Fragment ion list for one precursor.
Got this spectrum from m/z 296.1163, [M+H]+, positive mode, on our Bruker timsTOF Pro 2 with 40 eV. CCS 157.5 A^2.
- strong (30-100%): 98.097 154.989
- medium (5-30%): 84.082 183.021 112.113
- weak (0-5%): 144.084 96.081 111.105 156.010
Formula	C10H16F3N5S
Smiles	C(n1nnnc1SCCN1CCCCC1)C(F)(F)F
Name	1-(2-{[1-(2,2,2-trifluoroethyl)-1H-1,2,3,4-tetrazol-5-yl]sulfanyl}ethyl)piperidine
